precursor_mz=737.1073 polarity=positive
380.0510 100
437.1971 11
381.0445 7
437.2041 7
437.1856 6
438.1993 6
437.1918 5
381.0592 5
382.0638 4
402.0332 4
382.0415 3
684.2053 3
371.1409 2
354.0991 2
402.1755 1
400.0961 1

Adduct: [2M+Na]+
Formula: C17H15N3O2S2
Instrument: Bruker timsTOF Pro 2
Collision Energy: 20 eV
Ccs: 263.8
